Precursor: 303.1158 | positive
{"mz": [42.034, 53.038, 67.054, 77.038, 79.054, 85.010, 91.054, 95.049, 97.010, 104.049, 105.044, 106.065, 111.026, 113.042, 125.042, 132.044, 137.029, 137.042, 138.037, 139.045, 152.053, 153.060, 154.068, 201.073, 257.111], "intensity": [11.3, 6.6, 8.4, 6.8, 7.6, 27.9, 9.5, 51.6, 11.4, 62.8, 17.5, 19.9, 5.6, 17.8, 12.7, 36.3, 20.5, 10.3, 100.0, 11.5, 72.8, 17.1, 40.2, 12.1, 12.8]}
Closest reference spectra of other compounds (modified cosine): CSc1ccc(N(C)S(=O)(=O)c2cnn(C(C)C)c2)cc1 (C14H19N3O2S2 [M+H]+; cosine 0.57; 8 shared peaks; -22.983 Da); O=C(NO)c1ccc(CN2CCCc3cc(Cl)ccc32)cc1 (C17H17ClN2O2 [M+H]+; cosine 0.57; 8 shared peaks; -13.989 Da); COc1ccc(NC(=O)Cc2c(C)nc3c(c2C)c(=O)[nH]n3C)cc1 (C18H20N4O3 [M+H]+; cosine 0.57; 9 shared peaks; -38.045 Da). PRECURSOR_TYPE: [M+H]+. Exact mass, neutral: 302.1089. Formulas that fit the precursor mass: C13H22ClF3S (+0.8 ppm), C16H18N2O2S (-1.2 ppm), C11H18F4N2OS (+3.1 ppm); 24 CHNOPSFCl formulas within 5 ppm. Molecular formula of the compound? C16H18N2O2S. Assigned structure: CCc1ccc(C(C)=NNC(=O)C(O)c2ccccc2)s1. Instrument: Orbitrap ID-X. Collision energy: NCE 60%.
